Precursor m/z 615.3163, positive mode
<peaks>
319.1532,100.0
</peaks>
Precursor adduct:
[2M+Na]+
Calculate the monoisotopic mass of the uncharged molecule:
296.1637
Molecular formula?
C17H20N4O
MS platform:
Bruker timsTOF Pro 2
Collision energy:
40 eV
CCS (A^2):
256.6
